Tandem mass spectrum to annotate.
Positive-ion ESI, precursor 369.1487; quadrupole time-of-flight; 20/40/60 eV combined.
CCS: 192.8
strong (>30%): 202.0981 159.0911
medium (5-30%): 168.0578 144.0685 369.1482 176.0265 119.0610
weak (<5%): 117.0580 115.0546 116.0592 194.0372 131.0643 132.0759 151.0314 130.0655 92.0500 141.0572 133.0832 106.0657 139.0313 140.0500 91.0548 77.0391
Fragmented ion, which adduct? [M+H]+
Give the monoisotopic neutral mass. 368.1404
What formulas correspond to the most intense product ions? 202.0981 C11H12N3O+, 176.0265 C10H7ClN+, 168.0578 C9H11ClN+, 159.0911 C10H11N2+, 144.0685 C9H8N2+
Molecular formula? C20H21ClN4O
Which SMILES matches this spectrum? Cn1nc(CCNC(=O)N2CCc3cc(Cl)ccc3C2)c2ccccc21
Which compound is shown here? 6-chloro-N-[2-(1-methyl-1H-indazol-3-yl)ethyl]-1,2,3,4-tetrahydroisoquinoline-2-carboxamide
